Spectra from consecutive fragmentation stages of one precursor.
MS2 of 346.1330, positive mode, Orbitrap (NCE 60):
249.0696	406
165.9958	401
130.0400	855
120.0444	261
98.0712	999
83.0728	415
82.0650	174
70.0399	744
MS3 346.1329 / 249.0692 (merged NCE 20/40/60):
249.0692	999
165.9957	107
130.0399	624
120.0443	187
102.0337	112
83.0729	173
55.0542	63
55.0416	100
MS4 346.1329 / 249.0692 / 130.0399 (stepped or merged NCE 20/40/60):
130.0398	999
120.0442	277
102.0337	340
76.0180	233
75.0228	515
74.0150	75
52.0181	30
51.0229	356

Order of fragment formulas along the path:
C16H20N5O2S+, minus C4H7N3 gives C12H13N2O2S+
1. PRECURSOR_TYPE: [M+H]+
2. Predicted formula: C16H19N5O2S
3. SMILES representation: CCn1cnnc1C1CCCCN1S(=O)(=O)c1cccc(C#N)c1
4. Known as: 3-{[2-(4-ethyl-4H-1,2,4-triazol-3-yl)piperidino]sulfonyl}benzonitrile
